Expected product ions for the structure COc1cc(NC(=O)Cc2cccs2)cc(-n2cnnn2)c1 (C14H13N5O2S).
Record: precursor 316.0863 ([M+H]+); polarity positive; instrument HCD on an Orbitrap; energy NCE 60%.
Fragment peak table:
164.0815, 13
149.0580, 62
133.0630, 25
132.0551, 12
122.0709, 12
110.0708, 12
97.0102, 100
65.0382, 12
